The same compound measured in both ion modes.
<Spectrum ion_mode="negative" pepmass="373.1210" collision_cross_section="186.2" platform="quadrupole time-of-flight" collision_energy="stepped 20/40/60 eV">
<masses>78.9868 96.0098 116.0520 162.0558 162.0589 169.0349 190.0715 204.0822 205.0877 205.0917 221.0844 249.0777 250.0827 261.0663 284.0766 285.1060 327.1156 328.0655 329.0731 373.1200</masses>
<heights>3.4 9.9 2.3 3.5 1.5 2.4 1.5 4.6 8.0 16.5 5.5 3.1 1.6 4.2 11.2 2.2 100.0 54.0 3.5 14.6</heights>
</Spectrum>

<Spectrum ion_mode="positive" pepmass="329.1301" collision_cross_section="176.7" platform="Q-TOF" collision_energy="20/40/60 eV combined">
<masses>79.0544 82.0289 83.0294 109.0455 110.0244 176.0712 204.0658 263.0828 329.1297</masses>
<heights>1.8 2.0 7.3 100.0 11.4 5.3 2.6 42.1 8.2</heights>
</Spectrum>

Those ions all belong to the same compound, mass 328.1228 from 373.1210 as [M+HCOO]-; 328.1228 from 329.1301 as [M+H]+.
Q: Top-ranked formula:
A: C18H17FN2O3
Q: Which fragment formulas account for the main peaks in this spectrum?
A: from the [M+HCOO]- precursor, 327.1156 C18H16FN2O3-; 284.0766 C16H11FNO3-; 162.0558 C9H8NO2-
Q: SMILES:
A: O=C(CN1C(=O)C2C3C=CC(C3)C2C1=O)NCc1cccc(F)c1
